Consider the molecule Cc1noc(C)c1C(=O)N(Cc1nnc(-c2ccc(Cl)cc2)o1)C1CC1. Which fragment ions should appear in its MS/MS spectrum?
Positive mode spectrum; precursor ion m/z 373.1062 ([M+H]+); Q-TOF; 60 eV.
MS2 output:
m/e                relative abundance label
========================================================
138.9949           26
124.0397           144                C6H6NO2+
82.0288            1000               C4H4NO+
CCS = 190.0
